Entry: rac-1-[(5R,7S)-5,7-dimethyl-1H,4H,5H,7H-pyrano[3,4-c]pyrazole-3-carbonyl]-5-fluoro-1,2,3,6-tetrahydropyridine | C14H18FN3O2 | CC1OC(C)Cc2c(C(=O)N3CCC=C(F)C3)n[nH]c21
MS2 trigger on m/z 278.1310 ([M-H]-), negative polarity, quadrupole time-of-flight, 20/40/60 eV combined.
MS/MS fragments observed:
80.0508  5 = C5H6N-
91.0187  2 = C6H3O-
106.0297  3 = C6H4NO-
107.0615  17 = C6H7N2-
214.0988  25 = C12H12N3O-
234.1047  66 = C12H13FN3O-
258.1248  15 = C14H16N3O2-
278.1312  100 = C14H17FN3O2-
CCS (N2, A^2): 167.4
